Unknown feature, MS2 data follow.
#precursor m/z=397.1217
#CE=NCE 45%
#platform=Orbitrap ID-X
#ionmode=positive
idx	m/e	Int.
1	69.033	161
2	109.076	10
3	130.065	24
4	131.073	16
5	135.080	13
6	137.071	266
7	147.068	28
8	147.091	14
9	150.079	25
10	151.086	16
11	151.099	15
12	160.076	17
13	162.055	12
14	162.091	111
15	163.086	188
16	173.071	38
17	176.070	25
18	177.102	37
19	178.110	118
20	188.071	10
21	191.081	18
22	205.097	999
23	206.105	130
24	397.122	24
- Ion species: [M+H]+
- Provide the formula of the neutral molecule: C21H20N2O4S
- Annotation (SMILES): COc1cc(NS(=O)(=O)c2ccc3ccccc3c2)ccc1N1CCCC1=O
